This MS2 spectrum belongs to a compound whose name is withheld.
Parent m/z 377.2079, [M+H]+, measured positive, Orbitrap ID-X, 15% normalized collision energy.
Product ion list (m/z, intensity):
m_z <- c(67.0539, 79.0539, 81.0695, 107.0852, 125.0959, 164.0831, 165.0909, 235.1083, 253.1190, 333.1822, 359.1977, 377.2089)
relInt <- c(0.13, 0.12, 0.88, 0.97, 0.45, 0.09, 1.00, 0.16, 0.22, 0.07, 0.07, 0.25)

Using [M+H]+, the arithmetic 377.2079 - 1.0073 gives 376.2006 Da for M.
With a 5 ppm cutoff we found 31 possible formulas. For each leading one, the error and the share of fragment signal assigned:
C19H34FO2PS +1.3 ppm, 100%
C20H28N2O5 +2.1 ppm, 100%
C18H30F2N2O2S +2.7 ppm, 100%
Coverage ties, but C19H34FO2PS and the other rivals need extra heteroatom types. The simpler C20H28N2O5 is right (+2.1 ppm; RDBE 8).
Here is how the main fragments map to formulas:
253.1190 C12H17N2O4+, loss of C8H12O
235.1083 C12H15N2O3+, loss of C8H14O2
165.0909 C10H13O2+, loss of C10H16N2O3
125.0959 C8H13O+, loss of C12H16N2O4
107.0852 C8H11+, loss of C12H18N2O5
81.0695 C6H9+, loss of C14H20N2O5
67.0539 C5H7+, loss of C15H22N2O5
The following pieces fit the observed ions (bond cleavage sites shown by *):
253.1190 *NC(=O)C(=O)NCCc1ccc(OC)c(OC)c1
165.0909 *CCc1ccc(OC)c(OC)c1
125.0959 *C1CC2(COC(C)C2)C1
Best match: O1CC2(CC(NC(=O)C(=O)NCCc3ccc(OC)c(OC)c3)C2)CC1C [C20H28N2O5]
